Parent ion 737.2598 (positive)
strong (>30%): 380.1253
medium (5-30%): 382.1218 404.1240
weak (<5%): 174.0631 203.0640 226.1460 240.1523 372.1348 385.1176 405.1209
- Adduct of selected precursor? [2M+Na]+
- Assigned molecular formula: C18H20ClN5O
- Write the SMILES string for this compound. CCn1ccc(CNC(=O)N2CCn3c(cc4c(Cl)cccc43)C2)n1
- Instrument: Bruker timsTOF Pro 2
- Which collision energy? 20/40/60 eV combined
- Collision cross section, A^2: 244.4
